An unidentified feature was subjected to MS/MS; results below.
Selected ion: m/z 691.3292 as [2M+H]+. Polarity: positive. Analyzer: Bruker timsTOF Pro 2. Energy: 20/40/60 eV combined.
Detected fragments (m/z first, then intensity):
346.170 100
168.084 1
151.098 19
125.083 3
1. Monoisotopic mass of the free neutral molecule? 345.1623
2. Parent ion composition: C34H47N10O2S2+
3. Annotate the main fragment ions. 346.170 C17H24N5OS+; 151.098 C7H11N4+; 125.083 C5H9N4+
4. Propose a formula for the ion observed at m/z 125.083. C5H9N4+
5. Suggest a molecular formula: C17H23N5OS
6. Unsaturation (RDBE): 9
7. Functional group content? amide; tertiary amine; thioether; benzene ring
8. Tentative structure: CSCCc1ccccc1NC(=O)C1Cn2c(C)nnc2CN1C
9. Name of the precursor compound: 3,7-dimethyl-N-{2-[2-(methylsulfanyl)ethyl]phenyl}-5H,6H,7H,8H-[1,2,4]triazolo[4,3-a]pyrazine-6-carboxamide
